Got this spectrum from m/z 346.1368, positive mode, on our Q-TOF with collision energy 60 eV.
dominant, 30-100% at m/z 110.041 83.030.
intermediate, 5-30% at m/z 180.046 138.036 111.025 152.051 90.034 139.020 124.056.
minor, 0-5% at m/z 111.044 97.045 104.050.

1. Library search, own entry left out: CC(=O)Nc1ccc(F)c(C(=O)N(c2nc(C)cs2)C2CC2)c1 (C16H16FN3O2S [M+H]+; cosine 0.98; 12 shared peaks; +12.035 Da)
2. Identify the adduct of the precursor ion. [M+H]+
3. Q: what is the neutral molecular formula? C18H17F2N3O2
4. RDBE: 11
5. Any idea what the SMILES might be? CC(=O)Nc1ccc(F)c(C(=O)Nc2c(F)cccc2NC2CC2)c1
